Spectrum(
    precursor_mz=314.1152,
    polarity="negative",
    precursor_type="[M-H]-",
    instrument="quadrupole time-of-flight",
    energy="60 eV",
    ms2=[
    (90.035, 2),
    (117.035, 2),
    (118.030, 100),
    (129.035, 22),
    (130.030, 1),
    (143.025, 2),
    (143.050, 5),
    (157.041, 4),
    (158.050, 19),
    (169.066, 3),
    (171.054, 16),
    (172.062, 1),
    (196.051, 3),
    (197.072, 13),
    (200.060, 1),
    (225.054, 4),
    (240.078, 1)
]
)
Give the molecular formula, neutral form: C16H17N3O4
Report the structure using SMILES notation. COc1ccc(-c2cc(C(=O)N(CC(=O)O)C3CC3)[nH]n2)cc1
